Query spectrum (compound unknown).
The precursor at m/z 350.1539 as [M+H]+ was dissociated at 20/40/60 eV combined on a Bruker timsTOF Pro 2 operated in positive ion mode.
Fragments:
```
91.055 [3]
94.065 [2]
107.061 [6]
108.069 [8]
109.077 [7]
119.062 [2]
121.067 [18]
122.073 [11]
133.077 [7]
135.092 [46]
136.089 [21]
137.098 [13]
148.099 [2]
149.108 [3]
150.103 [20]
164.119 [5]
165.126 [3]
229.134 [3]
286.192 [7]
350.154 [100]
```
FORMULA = C17H23N3O3S
SMILES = COc1cccc(CS(=O)(=O)N(C)C2CCCc3c2cnn3C)c1
